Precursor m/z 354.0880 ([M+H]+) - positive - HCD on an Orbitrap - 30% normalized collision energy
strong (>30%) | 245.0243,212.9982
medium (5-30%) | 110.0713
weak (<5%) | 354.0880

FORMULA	C15H17Cl2N5O
PRECURSOR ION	C15H18Cl2N5O+
FRAGMENTS	245.0243 C10H11Cl2N2O+; 212.9982 C9H7Cl2N2+; 110.0713 C5H8N3+
SMILES	COC1CC(c2nnc3n2CCC3)N(c2ncc(Cl)cc2Cl)C1
